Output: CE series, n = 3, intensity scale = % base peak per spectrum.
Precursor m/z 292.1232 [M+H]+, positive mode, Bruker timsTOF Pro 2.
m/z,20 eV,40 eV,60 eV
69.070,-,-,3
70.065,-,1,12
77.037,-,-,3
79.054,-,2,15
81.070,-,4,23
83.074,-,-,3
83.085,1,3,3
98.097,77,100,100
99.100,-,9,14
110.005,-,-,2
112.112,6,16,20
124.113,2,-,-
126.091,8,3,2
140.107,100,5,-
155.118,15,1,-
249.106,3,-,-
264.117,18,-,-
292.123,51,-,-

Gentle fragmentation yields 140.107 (C8H14NO+) as the main ion, while stronger fragmentation makes 98.097 (C6H12N+) the main ion.
Question: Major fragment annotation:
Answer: 140.107 C8H14NO+, 112.112 C7H14N+, 98.097 C6H12N+, 81.070 C6H9+, 79.054 C6H7+, 70.065 C4H8N+
Question: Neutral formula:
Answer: C13H17N5OS
Question: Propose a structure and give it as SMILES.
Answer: O=C(Cn1nnc(-c2cccs2)n1)N1CCCCCC1
